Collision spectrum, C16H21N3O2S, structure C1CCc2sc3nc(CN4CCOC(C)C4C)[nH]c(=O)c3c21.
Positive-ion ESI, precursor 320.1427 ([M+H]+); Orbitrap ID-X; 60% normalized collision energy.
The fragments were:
High (> 30 %) | 205.043 [C10H9N2OS+], 178.032, 128.107 [C7H14NO+]
Mid (5–30 %) | 213.047, 196.042, 177.048 [C9H9N2S+], 164.016, 163.032 [C8H7N2S+], 162.037, 160.021, 136.021, 56.049 [C3H6N+]
Low (≤ 5 %) | 188.016 [C10H6NOS+], 150.037, 121.010, 113.083 [C6H11NO+], 86.060 [C4H8NO+], 84.080 [C5H10N+], 72.044 [C3H6NO+], 58.065 [C3H8N+]
